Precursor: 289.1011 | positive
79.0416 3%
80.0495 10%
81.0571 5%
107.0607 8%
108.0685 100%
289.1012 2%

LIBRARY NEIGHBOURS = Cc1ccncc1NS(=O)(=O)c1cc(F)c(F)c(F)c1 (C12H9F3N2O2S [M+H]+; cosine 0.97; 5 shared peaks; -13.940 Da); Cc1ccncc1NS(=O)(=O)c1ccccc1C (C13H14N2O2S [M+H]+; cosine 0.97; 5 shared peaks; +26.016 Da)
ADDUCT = [M+H]+
FORMULA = C15H16N2O2S
FRAGMENTS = 108.0685 C6H8N2+, 107.0607 C6H7N2+, 80.0495 C5H6N+
GROUPS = sulfonamide; benzene ring; pyridine
SMILES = Cc1ccncc1NS(=O)(=O)c1ccc2c(c1)CCC2
INSTRUMENT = Bruker timsTOF Pro 2
COLLISION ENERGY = 40 eV
CCS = 170.1
